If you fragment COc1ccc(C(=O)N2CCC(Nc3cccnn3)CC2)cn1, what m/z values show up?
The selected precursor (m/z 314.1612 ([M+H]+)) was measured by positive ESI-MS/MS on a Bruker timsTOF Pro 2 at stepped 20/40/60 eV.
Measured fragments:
136.0403, Intensität 1.00 <C7H6NO2+>
314.1619, Intensität 0.55 <C16H20N5O2+>
108.0451, Intensität 0.11 <C6H6NO+>
95.0133, Intensität 0.10
93.0214, Intensität 0.04
219.1135, Intensität 0.03 <C12H15N2O2+>
231.0886, Intensität 0.03
80.0498, Intensität 0.02 <C5H6N+>
Collision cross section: 174.8
